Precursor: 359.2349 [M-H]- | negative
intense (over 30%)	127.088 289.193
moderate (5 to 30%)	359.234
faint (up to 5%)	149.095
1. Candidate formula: C21H32N2O3
2. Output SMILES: CCCOc1ccc(CNC(=O)C2CCCCN2C(=O)CCC)c(C)c1
3. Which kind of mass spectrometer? Bruker timsTOF Pro 2
4. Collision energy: 20/40/60 eV combined
5. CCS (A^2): 199.2
